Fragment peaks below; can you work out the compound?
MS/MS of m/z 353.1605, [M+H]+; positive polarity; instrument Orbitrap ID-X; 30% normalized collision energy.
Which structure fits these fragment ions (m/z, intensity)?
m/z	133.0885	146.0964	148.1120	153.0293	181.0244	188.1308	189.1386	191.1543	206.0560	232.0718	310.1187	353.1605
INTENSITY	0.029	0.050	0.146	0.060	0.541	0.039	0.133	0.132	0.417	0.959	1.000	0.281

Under [M+H]+, neutral M equals 353.1605 - 1.0073 = 352.1532 Da.
Within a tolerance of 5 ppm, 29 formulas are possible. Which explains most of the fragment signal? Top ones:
C17H22F2N4S -0.3 ppm, 85%
C19H20N4O3 -0.9 ppm, 85%
C11H22ClFN8O2 -1.7 ppm, 81%
C12H26ClN6O2P -3.2 ppm, 77%
Tie-break: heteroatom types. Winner C19H20N4O3 (-0.9 ppm, RDBE 12); runner-up C17H22F2N4S needs more element kinds.
Diagnostic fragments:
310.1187 C17H16N3O3+, loss of C2H5N
232.0718 C11H10N3O3+, loss of C8H11N
206.0560 C9H8N3O3+, loss of C10H13N
191.1543 C12H19N2+, loss of C7H2N2O3
189.1386 C12H17N2+, loss of C7H4N2O3
148.1120 C10H14N+, loss of C9H7N3O3
146.0964 C10H12N+, loss of C9H9N3O3
Bond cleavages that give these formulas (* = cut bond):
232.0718 *CCN(CC*)C(=O)c1ccc2oc(=O)[nH]c2n1
191.1543 *N1CCN(c2cccc(C)c2C)CC1
189.1386 *N1CCN(c2cccc(C)c2C)CC1
Record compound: 5-[4-(2,3-dimethylphenyl)piperazine-1-carbonyl]-2H,3H-[1,3]oxazolo[4,5-b]pyridin-2-one [C19H20N4O3] O=c1[nH]c2nc(C(=O)N3CCN(c4cccc(C)c4C)CC3)ccc2o1
